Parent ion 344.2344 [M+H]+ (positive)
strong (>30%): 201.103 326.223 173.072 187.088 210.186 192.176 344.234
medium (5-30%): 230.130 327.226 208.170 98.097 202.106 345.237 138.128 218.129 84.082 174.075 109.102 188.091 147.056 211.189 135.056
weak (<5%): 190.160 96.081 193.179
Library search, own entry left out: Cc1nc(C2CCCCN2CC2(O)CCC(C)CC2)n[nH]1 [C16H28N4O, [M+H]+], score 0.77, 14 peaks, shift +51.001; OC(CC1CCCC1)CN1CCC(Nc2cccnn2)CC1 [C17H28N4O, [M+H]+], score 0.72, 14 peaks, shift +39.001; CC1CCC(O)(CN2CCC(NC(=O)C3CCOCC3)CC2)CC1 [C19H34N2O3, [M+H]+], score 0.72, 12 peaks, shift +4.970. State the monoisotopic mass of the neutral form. 343.2260. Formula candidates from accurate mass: C20H29N3O2 (+3.3 ppm), C10H27F2N9O2 (+4.5 ppm), C15H30ClN7 (+5.8 ppm), C25H29N (-8.4 ppm); 19 CHNOPSFCl formulas within 10 ppm. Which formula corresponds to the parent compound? C20H29N3O2. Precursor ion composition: C20H30N3O2+. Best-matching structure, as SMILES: O=c1[nH]c2ccccc2n1C1CCN(CC(O)CC2CCCC2)CC1. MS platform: Bruker timsTOF Pro 2. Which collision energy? 40 eV. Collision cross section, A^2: 189.1.
